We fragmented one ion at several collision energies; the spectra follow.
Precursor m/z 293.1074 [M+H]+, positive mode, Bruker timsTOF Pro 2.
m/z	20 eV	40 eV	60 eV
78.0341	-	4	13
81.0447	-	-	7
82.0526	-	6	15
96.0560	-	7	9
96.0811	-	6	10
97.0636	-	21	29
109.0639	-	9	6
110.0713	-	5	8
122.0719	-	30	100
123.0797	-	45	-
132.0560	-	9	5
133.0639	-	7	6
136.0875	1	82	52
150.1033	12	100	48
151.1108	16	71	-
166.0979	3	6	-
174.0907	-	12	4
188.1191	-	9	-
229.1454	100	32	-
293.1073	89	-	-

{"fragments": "150.1033 C8H12N3+, 136.0875 C7H10N3+, 122.0719 C6H8N3+, 78.0341 C5H4N+", "formula": "C13H16N4O2S", "smiles": "C1CCc2nnc(CS(=O)(=O)c3ccccn3)n2CC1"}
